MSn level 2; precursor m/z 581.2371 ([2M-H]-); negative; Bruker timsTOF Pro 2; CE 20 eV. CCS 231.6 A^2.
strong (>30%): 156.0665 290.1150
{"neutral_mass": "291.1219", "formula": "C14H17N3O4", "precursor_ion": "C28H33N6O8-", "fragments": "290.1150 C14H16N3O4-, 156.0665 C7H10NO3-", "smiles": "Cc1cnccc1NC(=O)N1CC2COCC2(C(=O)O)C1"}
